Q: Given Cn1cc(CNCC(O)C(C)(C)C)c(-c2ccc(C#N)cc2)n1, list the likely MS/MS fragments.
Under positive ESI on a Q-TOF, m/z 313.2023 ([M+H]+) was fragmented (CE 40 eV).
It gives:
S, 30-100%: [155.061 [C10H7N2+],196.088 [C12H10N3+]]
M, 5-30%: [128.050,140.050 [C10H6N+],152.051 [C11H6N+],169.077 [C11H9N2+],179.061 [C12H7N2+],181.064]
W, 0-5%: [142.065 [C10H8N+],167.062 [C11H7N2+],168.068 [C11H8N2+],180.060,195.079]
